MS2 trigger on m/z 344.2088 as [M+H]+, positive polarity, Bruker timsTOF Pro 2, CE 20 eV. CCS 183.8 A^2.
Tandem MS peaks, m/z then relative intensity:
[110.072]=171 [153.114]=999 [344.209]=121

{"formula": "C18H25N5O2", "precursor_ion": "C18H26N5O2+", "name": "1-[2-(2,6-dimethylphenoxy)ethyl]-3-methyl-3-({5H,6H,7H-pyrrolo[2,1-c][1,2,4]triazol-3-yl}methyl)urea", "smiles": "Cc1cccc(C)c1OCCNC(=O)N(C)Cc1nnc2n1CCC2"}
